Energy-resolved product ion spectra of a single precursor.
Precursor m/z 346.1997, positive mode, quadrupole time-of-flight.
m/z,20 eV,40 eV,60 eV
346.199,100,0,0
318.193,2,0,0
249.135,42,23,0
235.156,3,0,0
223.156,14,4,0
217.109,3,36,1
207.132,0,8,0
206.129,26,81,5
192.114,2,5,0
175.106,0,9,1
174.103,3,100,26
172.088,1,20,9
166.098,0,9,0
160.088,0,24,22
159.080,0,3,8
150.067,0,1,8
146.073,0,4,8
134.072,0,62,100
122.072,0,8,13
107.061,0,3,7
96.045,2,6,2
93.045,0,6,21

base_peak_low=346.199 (C16H24N7O2+); base_peak_high=134.072 (C7H8N3+)
Question: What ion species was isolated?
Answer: [M+H]+
Question: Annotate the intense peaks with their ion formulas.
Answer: 249.135 C12H17N4O2+; 223.156 C11H19N4O+; 217.109 C11H13N4O+; 206.129 C11H16N3O+; 174.103 C10H12N3+; 172.088 C10H10N3+; 160.088 C9H10N3+; 134.072 C7H8N3+
Question: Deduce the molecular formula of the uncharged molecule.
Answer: C16H23N7O2
Question: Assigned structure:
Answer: CCn1nncc1C(=O)NCC1CC(OC)CN1c1cc(C)ncn1
